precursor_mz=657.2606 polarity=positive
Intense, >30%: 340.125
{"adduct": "[2M+Na]+", "neutral_mass": "317.1351", "formula": "C14H18F3N3O2", "instrument": "Bruker timsTOF Pro 2", "collision_energy": "20/40/60 eV combined", "ccs": "249.8"}
